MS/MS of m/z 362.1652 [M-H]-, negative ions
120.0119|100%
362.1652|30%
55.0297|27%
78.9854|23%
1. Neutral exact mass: 363.1729
2. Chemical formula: C17H25N5O2S
3. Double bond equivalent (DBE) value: 8
4. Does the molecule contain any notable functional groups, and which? sulfonamide; benzene ring; pyrrolidine
5. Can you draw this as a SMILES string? Cc1ccc(C2CCN(c3nnc(C(C)NS(C)(=O)=O)n3C)C2)cc1
6. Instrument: Orbitrap ID-X
7. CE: NCE 30%
